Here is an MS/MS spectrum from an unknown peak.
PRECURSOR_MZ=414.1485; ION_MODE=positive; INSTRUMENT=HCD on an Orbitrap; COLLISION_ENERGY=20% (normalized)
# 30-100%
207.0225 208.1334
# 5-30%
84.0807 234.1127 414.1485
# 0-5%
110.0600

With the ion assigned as [M+H]+, the free molecule has mass 414.1485 - 1.0073 = 413.1412.
84 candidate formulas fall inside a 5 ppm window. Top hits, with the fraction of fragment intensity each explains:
C21H23N3O4S +0.7 ppm, 100%
C14H23N9O2S2 -0.9 ppm, 100%
C13H19N9O7 +1.2 ppm, 100%
C20H25ClFNO5 +1.7 ppm, 100%
Fragment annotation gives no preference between C21H23N3O4S and C13H19N9O7; C21H23N3O4S is the formula (+0.7 ppm, RDBE 12).
So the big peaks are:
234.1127 C13H16NO3+, loss of C8H8N2OS
208.1334 C12H18NO2+, loss of C9H6N2O2S
207.0225 C9H7N2O2S+, loss of C12H17NO2
84.0807 C5H10N+, loss of C16H14N2O4S; tetrahydropyridinium (piperidine type)
The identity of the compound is COc1ccc(OC2CCN(C(=O)Nc3nc4c(OC)cccc4s3)CC2)cc1, formula C21H23N3O4S.
